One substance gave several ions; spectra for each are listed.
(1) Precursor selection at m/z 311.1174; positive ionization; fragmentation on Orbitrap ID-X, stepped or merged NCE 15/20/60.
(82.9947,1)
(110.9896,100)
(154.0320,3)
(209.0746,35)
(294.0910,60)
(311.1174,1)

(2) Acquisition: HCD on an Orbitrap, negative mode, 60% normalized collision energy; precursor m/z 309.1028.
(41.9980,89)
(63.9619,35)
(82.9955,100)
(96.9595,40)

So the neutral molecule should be 310.1101 from 311.1174 as [M+H]+; 310.1101 from 309.1028 as [M-H]-.
1. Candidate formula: C13H18N4O3S
2. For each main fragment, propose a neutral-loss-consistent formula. from the [M-H]- precursor, 82.9955 C4H3S-; 41.9980 CNO-
3. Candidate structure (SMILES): s1ccc(C(=O)N2CCN(CCC(=O)NC(N)=O)CC2)c1
